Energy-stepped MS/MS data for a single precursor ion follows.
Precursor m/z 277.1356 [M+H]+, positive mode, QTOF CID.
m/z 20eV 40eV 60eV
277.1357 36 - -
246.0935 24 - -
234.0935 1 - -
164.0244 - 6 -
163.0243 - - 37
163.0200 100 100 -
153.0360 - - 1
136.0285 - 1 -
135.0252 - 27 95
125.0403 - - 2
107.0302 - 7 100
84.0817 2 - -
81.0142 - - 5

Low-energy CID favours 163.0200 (C9H4FO2+), whereas high-energy CID favours 107.0302 (C7H4F+).
1. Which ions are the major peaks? 246.0935 C14H13FNO2+; 163.0200 C9H4FO2+; 135.0252 C8H4FO+; 107.0302 C7H4F+
2. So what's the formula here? C15H17FN2O2
3. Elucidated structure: CNC1CCN(C(=O)c2ccc(F)c3occc23)CC1
